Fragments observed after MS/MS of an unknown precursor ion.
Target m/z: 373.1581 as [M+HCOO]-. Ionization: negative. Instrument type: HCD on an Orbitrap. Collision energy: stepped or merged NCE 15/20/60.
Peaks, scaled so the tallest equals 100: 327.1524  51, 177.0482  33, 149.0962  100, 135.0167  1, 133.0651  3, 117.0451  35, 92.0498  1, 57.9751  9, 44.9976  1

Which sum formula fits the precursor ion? C20H25N2O3S-. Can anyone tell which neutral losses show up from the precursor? CH2O2 (formic acid from the adduct) to 327.1524. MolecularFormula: C19H24N2OS. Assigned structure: CC(C)(C)c1ccc(OCCNC(=S)Nc2ccccc2)cc1.
